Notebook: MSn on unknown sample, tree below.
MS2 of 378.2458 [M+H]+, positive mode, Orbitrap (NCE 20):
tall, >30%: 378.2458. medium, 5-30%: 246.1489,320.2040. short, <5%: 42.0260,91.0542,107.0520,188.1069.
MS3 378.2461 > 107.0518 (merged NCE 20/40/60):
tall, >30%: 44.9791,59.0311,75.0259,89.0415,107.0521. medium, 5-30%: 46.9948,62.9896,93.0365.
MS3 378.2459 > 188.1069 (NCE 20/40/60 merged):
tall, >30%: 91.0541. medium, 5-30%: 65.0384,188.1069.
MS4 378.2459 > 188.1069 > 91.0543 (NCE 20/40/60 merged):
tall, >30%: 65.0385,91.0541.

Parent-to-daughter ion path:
C21H36NO3Si+ -(C9H22O2Si)-> C12H14NO+ -(C5H7NO)-> C7H7+
Write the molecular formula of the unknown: C21H35NO3Si. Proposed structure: CC1(C)OC2CN(Cc3ccccc3)C(CO[Si](C)(C)C(C)(C)C)C2O1.
